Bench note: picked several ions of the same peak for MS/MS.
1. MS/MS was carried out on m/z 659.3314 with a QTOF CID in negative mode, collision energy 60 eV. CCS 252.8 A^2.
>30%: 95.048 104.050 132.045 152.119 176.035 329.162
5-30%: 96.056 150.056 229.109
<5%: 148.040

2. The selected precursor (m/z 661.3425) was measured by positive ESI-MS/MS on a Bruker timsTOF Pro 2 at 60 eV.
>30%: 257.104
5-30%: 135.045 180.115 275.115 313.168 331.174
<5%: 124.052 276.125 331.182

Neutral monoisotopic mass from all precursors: 330.1693 from 659.3314 as [2M-H]-, 330.1676 from 661.3425 as [2M+H]+.
Candidate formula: C17H22N4O3. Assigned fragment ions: from the [2M+H]+ precursor, 313.168 C17H21N4O2+; 275.115 C13H15N4O3+; 257.104 C13H13N4O2+; 135.045 C8H7O2+; 124.052 C5H6N3O+. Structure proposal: CCC(C)n1ncc(NC(=O)NCc2cccc(C(=O)O)c2)c1C.
